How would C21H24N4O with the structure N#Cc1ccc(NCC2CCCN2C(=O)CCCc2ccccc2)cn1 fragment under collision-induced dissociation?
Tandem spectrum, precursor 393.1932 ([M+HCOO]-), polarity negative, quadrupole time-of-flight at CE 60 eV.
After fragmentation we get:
91.0300 (8), 103.0301 (26), 117.0447 (13), 118.0406 (100), 132.0560 (6), 144.0555 (11), 162.0923 (3), 199.0993 (5), 201.1143 (18)
Ion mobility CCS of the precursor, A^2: 203.2
